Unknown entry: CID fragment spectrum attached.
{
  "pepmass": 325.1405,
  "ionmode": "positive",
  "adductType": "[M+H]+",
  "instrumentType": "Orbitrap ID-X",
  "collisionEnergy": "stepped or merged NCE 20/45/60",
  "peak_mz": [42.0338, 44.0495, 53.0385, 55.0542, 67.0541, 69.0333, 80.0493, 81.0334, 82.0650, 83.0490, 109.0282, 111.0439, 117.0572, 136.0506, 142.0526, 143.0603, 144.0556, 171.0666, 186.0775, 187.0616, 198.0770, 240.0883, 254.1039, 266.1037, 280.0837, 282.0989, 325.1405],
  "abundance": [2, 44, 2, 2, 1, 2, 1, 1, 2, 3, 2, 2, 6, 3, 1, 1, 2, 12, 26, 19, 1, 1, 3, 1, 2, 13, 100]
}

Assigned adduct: [M+H]+. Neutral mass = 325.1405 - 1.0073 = 324.1332 Da.
With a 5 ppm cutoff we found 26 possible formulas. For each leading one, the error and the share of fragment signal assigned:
C16H16N6O2 -0.8 ppm, 100%
C8H18ClFN10O -1.7 ppm, 95%
C13H17FN6O3 -4.3 ppm, 97%
The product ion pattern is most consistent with C16H16N6O2 (mass error -0.8 ppm, RDBE 12).
What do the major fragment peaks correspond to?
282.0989 C14H12N5O2+, loss of C2H5N
186.0775 C9H8N5+, loss of C7H9NO2
136.0506 C6H6N3O+, loss of C10H11N3O
44.0495 C2H6N+, loss of C14H11N5O2
Confirmed: c1cnn(-c2cc(-c3noc(C45CNCC4COC5)n3)ccn2)c1 (C16H16N6O2).
